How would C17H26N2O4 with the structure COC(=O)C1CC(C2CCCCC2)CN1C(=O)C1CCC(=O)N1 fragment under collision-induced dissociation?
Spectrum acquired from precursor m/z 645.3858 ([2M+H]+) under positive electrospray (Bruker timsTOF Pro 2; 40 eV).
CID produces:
323.198:100[C17H27N2O4+] 291.171:5[C16H23N2O3+] 263.176:30[C15H23N2O2+] 212.166:38[C12H22NO2+] 152.144:14[C10H18N+] 151.076:19[C9H11O2+]
CCS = 249.3
